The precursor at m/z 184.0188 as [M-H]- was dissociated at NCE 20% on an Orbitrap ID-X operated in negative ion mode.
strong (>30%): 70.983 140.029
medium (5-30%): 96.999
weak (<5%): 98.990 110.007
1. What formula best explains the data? C6H7N3O2S
2. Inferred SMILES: O=C(O)C1CSc2cnnn2C1
